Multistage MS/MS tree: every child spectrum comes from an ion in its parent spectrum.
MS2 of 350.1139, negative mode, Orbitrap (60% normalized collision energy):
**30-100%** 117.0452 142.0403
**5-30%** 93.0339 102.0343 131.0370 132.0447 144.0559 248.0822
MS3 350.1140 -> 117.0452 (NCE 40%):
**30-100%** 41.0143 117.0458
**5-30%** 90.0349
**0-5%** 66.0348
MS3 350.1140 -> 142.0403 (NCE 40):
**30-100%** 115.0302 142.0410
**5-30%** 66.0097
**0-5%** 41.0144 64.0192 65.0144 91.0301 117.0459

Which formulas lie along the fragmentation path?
C19H16N3O4- -(C11H12O4)-> C8H4N3-
adduct: [M-H]-
formula: C19H17N3O4
smiles: C(C)OC(=O)c1nc(NCc2ccc3c(c2)OCO3)c2ccccc2n1
name: ETHYL 4-{[(2H-1,3-BENZODIOXOL-5-YL)METHYL]AMINO}QUINAZOLINE-2-CARBOXYLATE
